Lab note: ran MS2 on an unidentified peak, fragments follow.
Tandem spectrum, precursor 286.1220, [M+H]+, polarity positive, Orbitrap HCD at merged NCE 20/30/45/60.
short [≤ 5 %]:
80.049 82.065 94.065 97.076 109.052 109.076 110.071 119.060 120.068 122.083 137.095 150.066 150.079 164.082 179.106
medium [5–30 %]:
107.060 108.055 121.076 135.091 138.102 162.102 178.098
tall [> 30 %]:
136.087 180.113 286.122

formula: C12H19N3O3S
smiles: CC(C)S(=O)(=O)CC(=O)Nc1c2c(nn1C)CCC2
